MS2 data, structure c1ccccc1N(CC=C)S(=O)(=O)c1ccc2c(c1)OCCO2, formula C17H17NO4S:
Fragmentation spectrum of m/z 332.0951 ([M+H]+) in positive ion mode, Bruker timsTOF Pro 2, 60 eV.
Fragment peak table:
strong (>30%): 132.082 117.058 106.065 104.050 77.039
medium (5-30%): 130.065 118.065 115.055 107.013 105.071 91.055
weak (<5%): 79.055
CCS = 166.7
